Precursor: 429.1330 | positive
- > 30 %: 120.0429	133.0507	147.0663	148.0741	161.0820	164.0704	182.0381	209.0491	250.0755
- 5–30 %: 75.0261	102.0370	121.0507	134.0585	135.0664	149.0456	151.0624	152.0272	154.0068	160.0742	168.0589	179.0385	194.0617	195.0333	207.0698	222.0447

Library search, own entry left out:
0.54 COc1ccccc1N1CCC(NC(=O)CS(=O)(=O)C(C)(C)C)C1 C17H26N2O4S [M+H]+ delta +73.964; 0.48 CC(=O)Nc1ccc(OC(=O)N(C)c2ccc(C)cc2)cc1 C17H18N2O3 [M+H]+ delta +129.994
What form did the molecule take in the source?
[M+H]+
Mass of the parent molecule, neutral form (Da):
428.1267
Possible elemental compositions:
C14H20F4N6O3S (+0.8 ppm), C19H20N6O4S (-2.2 ppm), C16H22Cl2N8O2 (+3.4 ppm); 126 CHNOPSFCl formulas within 5 ppm
Molecular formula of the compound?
C19H20N6O4S
Neutral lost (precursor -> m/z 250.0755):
C9H9NO3
Structure, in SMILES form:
O=C(Cn1nc2c(N3CCSCC3)nccn2c1=O)Nc1ccc2c(c1)OCCO2
Instrument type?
Orbitrap ID-X
CE:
NCE 60%
